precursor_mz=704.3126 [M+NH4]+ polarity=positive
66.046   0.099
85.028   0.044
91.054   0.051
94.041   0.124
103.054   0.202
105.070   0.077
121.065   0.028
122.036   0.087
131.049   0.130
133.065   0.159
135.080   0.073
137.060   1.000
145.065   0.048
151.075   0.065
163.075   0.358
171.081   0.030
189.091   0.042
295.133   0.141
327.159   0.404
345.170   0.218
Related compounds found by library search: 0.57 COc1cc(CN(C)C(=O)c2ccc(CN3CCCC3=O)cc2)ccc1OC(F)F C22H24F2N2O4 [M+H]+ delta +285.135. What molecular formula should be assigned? C32H46O16. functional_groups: phenol, alcohol, methoxy, glycoside, benzene ring. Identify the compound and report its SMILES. c1(OC)cc(CC(COC2OC(CO)C(O)C(O)C2O)C(COC2OC(CO)C(O)C(O)C2O)Cc2ccc(O)c(OC)c2)ccc1O. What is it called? Secoisolariciresinol diglucoside. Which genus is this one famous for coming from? Linum. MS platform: Orbitrap ID-X, MSn scans merged into one pseudo-MS2. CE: merged NCE 15/20/40/60.
